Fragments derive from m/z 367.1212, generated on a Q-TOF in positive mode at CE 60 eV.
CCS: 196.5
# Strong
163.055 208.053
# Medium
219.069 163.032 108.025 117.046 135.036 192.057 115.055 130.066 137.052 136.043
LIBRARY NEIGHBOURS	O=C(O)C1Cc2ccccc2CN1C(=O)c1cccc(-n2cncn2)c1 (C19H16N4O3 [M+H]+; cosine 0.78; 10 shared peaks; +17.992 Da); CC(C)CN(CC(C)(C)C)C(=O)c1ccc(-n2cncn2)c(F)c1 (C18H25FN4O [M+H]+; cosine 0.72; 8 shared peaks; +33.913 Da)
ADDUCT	[M+H]+
FORMULA	C19H15FN4O3
FRAGMENTS	219.069 C10H8FN4O+; 192.057 C9H7FN3O+; 130.066 C9H8N+; 108.025 C6H3FN+
SMILES	O=C(O)C1Cc2ccccc2CN1C(=O)c1ccc(-n2cncn2)c(F)c1
